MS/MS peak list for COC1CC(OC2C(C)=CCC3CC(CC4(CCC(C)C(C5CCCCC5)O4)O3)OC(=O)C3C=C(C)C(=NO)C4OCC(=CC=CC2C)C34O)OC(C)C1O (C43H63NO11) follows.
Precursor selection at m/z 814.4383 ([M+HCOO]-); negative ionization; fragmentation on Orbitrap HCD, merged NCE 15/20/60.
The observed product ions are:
57.034 34 C3H5O-
85.029 98 C4H5O2-
139.112 33 C9H15O-
210.091 12
212.107 10
225.091 11
226.087 12
238.086 57
358.144 10
570.320 15 C36H44NO5-
750.420 19 C43H60NO10-
768.431 100 C43H62NO11-
